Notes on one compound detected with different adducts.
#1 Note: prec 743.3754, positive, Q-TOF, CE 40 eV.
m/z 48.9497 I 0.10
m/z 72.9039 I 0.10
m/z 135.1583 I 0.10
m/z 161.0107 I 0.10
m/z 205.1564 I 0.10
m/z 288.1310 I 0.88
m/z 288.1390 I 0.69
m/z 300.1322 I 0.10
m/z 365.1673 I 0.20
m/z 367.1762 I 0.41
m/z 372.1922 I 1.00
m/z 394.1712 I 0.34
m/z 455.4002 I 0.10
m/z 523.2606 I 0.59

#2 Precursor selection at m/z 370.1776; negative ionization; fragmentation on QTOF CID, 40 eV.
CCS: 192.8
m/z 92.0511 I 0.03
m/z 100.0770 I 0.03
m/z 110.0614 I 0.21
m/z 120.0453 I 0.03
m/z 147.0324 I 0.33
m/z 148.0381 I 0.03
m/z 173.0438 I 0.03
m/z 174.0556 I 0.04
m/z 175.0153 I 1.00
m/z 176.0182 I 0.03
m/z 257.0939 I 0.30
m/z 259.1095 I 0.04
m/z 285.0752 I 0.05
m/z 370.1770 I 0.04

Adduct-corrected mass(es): 371.1841 from 743.3754 as [2M+H]+; 371.1849 from 370.1776 as [M-H]-.
1. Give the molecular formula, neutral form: C20H25N3O4
2. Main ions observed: from the [2M+H]+ precursor, 372.1922 C20H26N3O4+
3. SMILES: o1nc(C)c(CC(=O)Nc2ccc3c(c2)N(C(=O)C(C)(C)C)CCO3)c1C
